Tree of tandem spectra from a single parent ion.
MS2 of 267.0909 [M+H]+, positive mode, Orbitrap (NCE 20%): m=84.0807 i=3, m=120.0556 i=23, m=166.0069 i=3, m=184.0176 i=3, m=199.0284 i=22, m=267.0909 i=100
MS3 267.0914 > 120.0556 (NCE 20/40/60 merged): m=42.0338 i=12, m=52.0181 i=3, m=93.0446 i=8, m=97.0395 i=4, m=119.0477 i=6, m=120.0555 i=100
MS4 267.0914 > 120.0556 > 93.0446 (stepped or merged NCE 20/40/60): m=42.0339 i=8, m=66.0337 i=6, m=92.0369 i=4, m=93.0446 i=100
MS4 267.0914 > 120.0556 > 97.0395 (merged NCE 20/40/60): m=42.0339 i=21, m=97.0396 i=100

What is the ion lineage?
C11H15N4O2S+ -(C5H9NO2S)-> C6H6N3+ -(CHN)-> C5H5N2+
1. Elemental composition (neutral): C11H14N4O2S
2. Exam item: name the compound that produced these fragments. N-[(1R,2R)-2-ethylcyclopropyl]imidazo[1,2-b]pyridazine-3-sulfonamide
3. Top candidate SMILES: CCC1CC1NS(=O)(=O)c1cnc2cccnn12
